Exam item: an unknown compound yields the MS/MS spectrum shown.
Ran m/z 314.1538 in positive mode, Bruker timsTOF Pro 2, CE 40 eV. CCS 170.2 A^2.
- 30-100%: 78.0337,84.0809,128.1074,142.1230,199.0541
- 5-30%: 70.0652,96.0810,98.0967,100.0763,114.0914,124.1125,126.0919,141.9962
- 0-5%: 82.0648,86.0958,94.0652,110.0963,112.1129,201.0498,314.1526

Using [M+H]+, the arithmetic 314.1538 - 1.0073 gives 313.1465 Da for M.
For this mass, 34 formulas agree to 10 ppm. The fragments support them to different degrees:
C22H19NO -0.4 ppm, 93%
C12H17F2N7O +0.8 ppm, 93%
C14H23N3O3S +1.6 ppm, 99%
C19H20FNO2 -4.1 ppm, 82%
The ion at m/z 141.9962 discriminates the candidates: C14H23N3O3S gives C5H4NO2S+, while C22H19NO offers no subformula.
Given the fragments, C14H23N3O3S is the most plausible formula (+1.6 ppm; RDBE 5).
Going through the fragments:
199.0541 C8H11N2O2S+, loss of C6H13NO
142.1230 C8H16NO+, loss of C6H8N2O2S
128.1074 C7H14NO+, loss of C7H10N2O2S
84.0809 C5H10N+, loss of C9H14N2O3S
78.0337 C5H4N+, loss of C9H20N2O3S
Substructure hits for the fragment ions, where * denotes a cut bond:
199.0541 *CCN(C)S(=O)(=O)c1cccnc1
142.1230 *CCN1CC(C)OC(C)C1
128.1074 *CN1CC(C)OC(C)C1
78.0337 *c1cccnc1
It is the C14H23N3O3S compound drawn as CC1CN(CCN(C)S(=O)(=O)c2cccnc2)CC(C)O1.
